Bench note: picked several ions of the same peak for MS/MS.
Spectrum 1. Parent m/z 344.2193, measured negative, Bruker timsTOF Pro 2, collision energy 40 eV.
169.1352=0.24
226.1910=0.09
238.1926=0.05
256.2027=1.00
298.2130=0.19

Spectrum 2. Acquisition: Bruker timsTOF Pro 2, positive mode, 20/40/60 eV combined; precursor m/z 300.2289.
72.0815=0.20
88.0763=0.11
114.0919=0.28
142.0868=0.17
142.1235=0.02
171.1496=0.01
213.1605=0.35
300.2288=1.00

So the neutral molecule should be 299.2211 from 344.2193 as [M+HCOO]-; 299.2216 from 300.2289 as [M+H]+.
FORMULA	C15H29N3O3
FRAGMENTS	from the [M+H]+ precursor, 213.1605 C11H21N2O2+; 142.0868 C7H12NO2+; 114.0919 C6H12NO+; 88.0763 C4H10NO+; 72.0815 C4H10N+
SMILES	CC(=O)NC(C(=O)NCC(C)(C)N1CCOCC1)C(C)C
